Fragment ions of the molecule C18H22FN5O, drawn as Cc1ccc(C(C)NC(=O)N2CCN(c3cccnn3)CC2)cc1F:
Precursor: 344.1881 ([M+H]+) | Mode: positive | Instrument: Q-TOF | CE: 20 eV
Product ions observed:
m/e          height       Annotation
======================================
344.189      34           C18H23FN5O+
208.120      73           C9H14N5O+
191.093      14           C9H11N4O+
165.114      100
137.077      33           C9H10F+
122.072      4            C6H8N3+
